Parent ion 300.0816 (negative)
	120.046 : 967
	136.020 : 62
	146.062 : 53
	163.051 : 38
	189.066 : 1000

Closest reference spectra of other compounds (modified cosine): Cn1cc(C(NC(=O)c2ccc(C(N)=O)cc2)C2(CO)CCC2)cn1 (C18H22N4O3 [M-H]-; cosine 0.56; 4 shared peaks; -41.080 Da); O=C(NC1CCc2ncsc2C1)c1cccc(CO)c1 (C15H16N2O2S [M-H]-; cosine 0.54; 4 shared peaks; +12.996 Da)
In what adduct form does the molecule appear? [M-H]-
Possible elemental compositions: C15H15N3O2S (+1.3 ppm), C9H17F2N3O4S (-6.3 ppm), C7H20ClN7S2 (-7.1 ppm), C10H21FNO4PS (-8.0 ppm), C15H12FN3O3 (+8.7 ppm); 45 CHNOPSFCl formulas within 10 ppm
Anyone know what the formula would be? C15H15N3O2S
Compute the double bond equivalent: 10
Molecular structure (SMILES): NC(=O)c1ccc(C(=O)NC2CCc3ncsc3C2)cc1
Instrument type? Bruker timsTOF Pro 2
Collision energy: 40 eV
Collision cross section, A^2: 175.5
